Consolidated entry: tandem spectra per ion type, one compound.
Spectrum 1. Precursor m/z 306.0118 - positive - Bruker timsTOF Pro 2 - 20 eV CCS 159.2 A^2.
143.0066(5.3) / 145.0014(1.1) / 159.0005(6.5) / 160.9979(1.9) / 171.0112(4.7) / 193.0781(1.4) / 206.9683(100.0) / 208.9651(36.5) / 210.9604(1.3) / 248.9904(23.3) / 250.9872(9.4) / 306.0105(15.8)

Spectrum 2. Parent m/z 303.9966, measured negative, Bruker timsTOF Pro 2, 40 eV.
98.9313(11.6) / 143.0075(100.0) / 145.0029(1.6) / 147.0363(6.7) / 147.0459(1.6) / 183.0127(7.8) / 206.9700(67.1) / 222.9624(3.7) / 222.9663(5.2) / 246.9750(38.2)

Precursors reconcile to 305.0045 from 306.0118 as [M+H]+; 305.0039 from 303.9966 as [M-H]-.
Candidate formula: C10H9ClFN3O3S. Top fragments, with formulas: from the [M-H]- precursor, 206.9700 C7H5ClFO2S-; 143.0075 C7H5ClF-. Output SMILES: S(=O)(=O)(Nc1nonc1C)c1cc(C)c(F)cc1Cl. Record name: 2-chloro-4-fluoro-5-methyl-N-(4-methyl-1,2,5-oxadiazol-3-yl)benzene-1-sulfonamide.
